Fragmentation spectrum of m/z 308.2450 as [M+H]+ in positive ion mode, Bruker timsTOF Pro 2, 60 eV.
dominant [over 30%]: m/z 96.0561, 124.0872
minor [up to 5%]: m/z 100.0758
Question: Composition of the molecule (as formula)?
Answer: C16H29N5O
Question: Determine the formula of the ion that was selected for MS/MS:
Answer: C16H30N5O+
Question: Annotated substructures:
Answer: tertiary amine, morpholine
Question: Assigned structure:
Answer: CCn1nc(C)c(CN2CCCC(N3CCOCC3)CC2)n1
Question: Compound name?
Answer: 1-[(2-ethyl-5-methyl-2H-1,2,3-triazol-4-yl)methyl]-4-(morpholin-4-yl)azepane
